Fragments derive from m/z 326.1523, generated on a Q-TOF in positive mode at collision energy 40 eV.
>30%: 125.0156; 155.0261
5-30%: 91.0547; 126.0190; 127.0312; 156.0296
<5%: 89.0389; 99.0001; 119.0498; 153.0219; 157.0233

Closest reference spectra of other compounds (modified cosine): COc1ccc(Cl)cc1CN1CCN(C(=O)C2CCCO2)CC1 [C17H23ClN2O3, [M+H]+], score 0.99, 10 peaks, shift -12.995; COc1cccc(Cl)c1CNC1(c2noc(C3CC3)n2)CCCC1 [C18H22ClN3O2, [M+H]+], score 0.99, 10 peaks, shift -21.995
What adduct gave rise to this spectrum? [M+H]+
Monoisotopic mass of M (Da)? 325.1445
Candidate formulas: C9H24N7O2PS (+0.1 ppm), C17H24ClNO3 (+1.7 ppm), C16H24NO4P (+2.2 ppm), C12H24FN3O4S (-6.6 ppm); 38 CHNOPSFCl formulas within 10 ppm
Formula: C17H24ClNO3
Give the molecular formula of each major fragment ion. 155.0261 C8H8ClO+, 127.0312 C7H8Cl+, 125.0156 C7H6Cl+, 91.0547 C7H7+, 89.0389 C7H5+
Output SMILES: COc1ccc(Cl)cc1CN1CCCC1C1COCCC1O
